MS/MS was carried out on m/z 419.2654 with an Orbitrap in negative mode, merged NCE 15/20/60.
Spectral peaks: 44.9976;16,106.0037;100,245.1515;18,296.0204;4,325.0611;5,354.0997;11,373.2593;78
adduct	[M+HCOO]-
formula	C21H34N4O2
smiles	C1COCCN1CCCNc1oc(C2CCC(CCCC)CC2)nc1C#N
